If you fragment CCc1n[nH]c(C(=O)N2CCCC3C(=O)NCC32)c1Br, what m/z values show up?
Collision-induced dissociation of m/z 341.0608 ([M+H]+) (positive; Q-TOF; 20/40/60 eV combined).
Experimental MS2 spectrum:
<pre>
> 100.0766/4% "C5H10NO+"
> 123.0926/2% "C7H11N2+"
> 124.0759/3% "C7H10NO+"
> 141.1034/17% "C7H13N2O+"
> 185.9433/3% "C5H3BrN2O+"
> 200.9662/100% "C6H6BrN2O+"
> 241.9931/6% "C8H9BrN3O+"
> 296.0396/8% "C12H15BrN3O+"
> 324.0351/6% "C13H15BrN3O2+"
> 341.0619/46% "C13H18BrN4O2+"
</pre>
CCS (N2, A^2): 168.9
